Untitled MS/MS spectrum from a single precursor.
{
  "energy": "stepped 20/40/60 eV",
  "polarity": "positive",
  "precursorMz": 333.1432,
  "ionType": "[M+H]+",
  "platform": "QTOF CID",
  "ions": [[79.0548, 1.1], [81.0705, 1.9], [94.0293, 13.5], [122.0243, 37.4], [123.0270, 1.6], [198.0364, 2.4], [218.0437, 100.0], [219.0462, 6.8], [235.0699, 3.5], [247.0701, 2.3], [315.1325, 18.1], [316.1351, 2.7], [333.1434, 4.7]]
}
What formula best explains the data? C15H19F3N2O3
What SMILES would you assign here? CC(Oc1ncccc1C(=O)NCC1(CO)CCC1)C(F)(F)F
